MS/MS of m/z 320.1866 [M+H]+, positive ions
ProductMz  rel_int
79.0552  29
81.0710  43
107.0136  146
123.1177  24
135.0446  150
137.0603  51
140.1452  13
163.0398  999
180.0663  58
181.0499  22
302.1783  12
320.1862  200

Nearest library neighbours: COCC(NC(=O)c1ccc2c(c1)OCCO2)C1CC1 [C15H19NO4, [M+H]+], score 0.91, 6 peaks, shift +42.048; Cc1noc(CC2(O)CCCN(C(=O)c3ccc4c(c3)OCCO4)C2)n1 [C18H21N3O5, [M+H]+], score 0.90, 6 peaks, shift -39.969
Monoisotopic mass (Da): 319.1784
Anyone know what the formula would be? C18H25NO4
Report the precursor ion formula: C18H26NO4+
Peak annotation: 180.0663 C9H10NO3+, 163.0398 C9H7O3+, 137.0603 C8H9O2+, 135.0446 C8H7O2+, 107.0136 C6H3O2+, 81.0710 C6H9+
Groups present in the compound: amide, alcohol, benzene ring
Structure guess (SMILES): O=C(NC(CCO)C1CCCCC1)c1ccc2c(c1)OCCO2
Instrument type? Bruker timsTOF Pro 2
Energy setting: stepped 20/40/60 eV
